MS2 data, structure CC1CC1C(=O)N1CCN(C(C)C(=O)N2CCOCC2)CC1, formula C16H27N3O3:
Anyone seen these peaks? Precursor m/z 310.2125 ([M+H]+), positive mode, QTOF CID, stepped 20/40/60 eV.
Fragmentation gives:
strong (>30%): 195.150 310.213
medium (5-30%): 83.049 113.108
weak (<5%): 152.107 228.171
